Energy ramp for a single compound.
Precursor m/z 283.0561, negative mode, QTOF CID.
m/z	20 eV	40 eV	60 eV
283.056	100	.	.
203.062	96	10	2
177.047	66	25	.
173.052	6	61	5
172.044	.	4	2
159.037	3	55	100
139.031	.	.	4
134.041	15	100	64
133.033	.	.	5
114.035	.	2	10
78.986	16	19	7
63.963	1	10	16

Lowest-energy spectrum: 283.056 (C12H12FN2O3S-) on top. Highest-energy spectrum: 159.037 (C9H4FN2-) on top.
- Adduct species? [M-H]-
- Top-ranked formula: C12H13FN2O3S
- Which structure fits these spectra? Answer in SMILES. CS(=O)(=O)CCNC(=O)c1c[nH]c2ccc(F)cc12
